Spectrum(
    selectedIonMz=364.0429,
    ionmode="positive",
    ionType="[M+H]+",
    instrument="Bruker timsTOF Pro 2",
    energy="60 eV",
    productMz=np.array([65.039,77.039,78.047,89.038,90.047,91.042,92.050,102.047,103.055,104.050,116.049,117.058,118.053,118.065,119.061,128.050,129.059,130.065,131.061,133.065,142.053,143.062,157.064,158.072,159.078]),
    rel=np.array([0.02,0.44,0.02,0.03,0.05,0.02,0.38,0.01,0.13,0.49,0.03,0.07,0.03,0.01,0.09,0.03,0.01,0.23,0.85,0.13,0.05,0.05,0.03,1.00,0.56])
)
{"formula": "C15H13N3O4S2", "groups": "carboxylic acid, aniline nitrogen, sulfonamide, benzene ring, thiophene, pyrazole", "smiles": "Cc1cc(S(=O)(=O)Nc2ccn(-c3ccccc3)n2)sc1C(=O)O"}
